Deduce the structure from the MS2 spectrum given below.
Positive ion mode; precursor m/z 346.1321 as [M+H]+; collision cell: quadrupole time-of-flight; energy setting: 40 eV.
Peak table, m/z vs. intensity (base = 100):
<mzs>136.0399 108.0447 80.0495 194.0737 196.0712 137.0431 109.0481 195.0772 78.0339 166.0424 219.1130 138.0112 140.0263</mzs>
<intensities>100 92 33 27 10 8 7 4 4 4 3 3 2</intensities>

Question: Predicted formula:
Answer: C18H20ClN3O2
Question: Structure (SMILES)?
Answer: O=C(Cn1ccccc1=O)NC1CCCN(c2ccccc2Cl)C1
Question: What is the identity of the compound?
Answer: N-[1-(2-chlorophenyl)piperidin-3-yl]-2-(2-oxo-1,2-dihydropyridin-1-yl)acetamide
